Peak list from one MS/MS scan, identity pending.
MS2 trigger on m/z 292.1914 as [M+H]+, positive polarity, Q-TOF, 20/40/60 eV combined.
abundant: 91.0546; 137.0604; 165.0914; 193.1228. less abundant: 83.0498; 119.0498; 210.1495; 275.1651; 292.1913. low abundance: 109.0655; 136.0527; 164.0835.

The [M+H]+ assignment implies a neutral mass of 292.1914 - 1.0073 = 291.1841 Da.
Mass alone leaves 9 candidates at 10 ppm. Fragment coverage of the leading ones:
C10H25N7OS 0.0 ppm, 81%
C17H25NO3 +2.3 ppm, 100%
C12H26ClN5O +5.3 ppm, 80%
C11H26N5O2P +5.9 ppm, 54%
Scoring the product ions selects C17H25NO3 (mass error +2.3 ppm, RDBE 6).
Major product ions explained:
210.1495 C12H20NO2+, loss of C5H6O
193.1228 C12H17O2+, loss of C5H9NO
165.0914 C10H13O2+, loss of C7H13NO
137.0604 C8H9O2+, loss of C9H17NO
91.0546 C7H7+, loss of C10H19NO3; benzyl/tropylium
Give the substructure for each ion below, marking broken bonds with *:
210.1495 *NCCc1ccc(OCC)c(OCC)c1
193.1228 *CCc1ccc(OCC)c(OCC)c1
165.0914 *c1ccc(OCC)c(OCC)c1
In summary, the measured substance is CCOc1ccc(CCNC(=O)C2CC2C)cc1OCC, of composition C17H25NO3.
